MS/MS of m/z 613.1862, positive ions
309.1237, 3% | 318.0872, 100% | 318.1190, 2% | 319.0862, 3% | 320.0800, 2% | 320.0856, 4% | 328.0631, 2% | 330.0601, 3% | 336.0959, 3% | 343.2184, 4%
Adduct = [2M+Na]+
Formula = C15H18ClNO3
Instrument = Bruker timsTOF Pro 2
Collision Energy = 20 eV
Ccs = 242.2
